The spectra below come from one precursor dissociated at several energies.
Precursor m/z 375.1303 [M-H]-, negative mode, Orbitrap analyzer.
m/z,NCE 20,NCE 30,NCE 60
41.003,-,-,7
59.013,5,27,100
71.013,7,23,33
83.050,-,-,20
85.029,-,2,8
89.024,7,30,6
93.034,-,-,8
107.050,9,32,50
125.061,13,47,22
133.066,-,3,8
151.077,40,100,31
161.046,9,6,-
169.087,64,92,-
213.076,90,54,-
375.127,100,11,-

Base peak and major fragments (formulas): 213.076 C10H13O5-; 169.087 C9H13O3-; 151.077 C9H11O2-; 125.061 C7H9O2-; 107.050 C7H7O-; 89.024 C3H5O3-; 83.050 C5H7O-; 71.013 C3H3O2-. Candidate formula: C16H24O10. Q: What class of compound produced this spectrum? Terpene glycosides. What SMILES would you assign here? C(O)C1OC(OC2OC=C(C(=O)O)C3CCC(C)(O)C23)C(O)C(O)C1O. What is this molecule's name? Mussaenosidic acid.
